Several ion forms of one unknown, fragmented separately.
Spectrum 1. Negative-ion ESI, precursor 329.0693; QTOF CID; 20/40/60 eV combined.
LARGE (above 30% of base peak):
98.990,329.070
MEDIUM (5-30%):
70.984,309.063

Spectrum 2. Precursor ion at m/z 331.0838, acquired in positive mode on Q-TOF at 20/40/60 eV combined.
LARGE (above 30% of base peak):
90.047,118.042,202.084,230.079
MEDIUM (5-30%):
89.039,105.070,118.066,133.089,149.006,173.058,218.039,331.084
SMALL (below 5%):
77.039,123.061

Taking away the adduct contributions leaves 330.0766 from 329.0693 as [M-H]-, 330.0765 from 331.0838 as [M+H]+.
1. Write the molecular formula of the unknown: C13H13F3N4OS
2. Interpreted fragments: from the [M+H]+ precursor, 230.079 C11H11F3NO+; 218.039 C10H8N3OS+; 202.084 C10H11F3N+; 118.066 C8H8N+; 89.039 C7H5+
3. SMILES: CN(CC(F)(F)F)C(=O)c1ccc(CSc2nnc[nH]2)cc1
